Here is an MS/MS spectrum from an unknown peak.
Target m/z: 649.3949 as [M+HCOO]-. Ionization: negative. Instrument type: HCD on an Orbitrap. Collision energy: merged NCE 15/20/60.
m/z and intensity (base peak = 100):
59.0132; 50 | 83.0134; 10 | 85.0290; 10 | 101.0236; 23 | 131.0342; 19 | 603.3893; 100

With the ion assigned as [M+HCOO]-, the free molecule has mass 649.3949 - 44.9982 = 604.3967.
5 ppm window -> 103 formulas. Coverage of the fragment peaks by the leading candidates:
C33H58F2O5S -1.0 ppm, 100%
C29H49FN10O3 -1.0 ppm, 100%
C35H56O8 -1.4 ppm, 100%
Fragment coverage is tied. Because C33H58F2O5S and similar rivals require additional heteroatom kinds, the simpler C35H56O8 is chosen (-1.4 ppm; RDBE 8).
Product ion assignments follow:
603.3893 C35H55O8-, loss of formic acid from the adduct (CH2O2)
131.0342 C5H7O4-, loss of C31H50O6
101.0236 C4H5O3-, loss of C32H52O7
85.0290 C4H5O2-, loss of C32H52O8
83.0134 C4H3O2-, loss of C32H54O8
59.0132 C2H3O2-, loss of C34H54O8; acetate or sugar cross-ring ion
Putative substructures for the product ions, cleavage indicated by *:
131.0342 *C1OCC(O)C(O)C1O
101.0236 *CC(O)C(O)C(*)O
Assigned: ziyuglycoside II / C35H56O8 / C1CC2(C(=O)O)CCC3(C)C(=CCC4C5(C)CCC(OC6OCC(O)C(O)C6O)C(C)(C)C5CCC43C)C2C(C)(O)C1C
Classify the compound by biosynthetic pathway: Terpenoids; Triterpenoids; Ursane and Taraxastane triterpenoids
